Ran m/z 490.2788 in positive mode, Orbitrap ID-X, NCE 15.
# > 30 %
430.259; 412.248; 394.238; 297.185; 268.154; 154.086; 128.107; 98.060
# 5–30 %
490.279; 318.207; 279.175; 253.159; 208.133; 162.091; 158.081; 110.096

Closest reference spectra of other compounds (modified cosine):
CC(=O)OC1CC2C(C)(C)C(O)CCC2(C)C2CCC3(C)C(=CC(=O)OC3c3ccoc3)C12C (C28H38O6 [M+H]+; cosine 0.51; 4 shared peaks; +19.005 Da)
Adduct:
[M+H-H2O]+
Determine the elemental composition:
C27H41NO8
Which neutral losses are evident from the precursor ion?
C2H4O2 (acetic acid) to 430.259
What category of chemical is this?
Lipids and lipid-like molecules > Fatty Acyls
Structure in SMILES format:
CC(=O)OC(C)C=CC(=O)NC1CC(C)C(CC=C(C)C=CC2OC(C)(O)CC3(CO3)C2O)OC1C
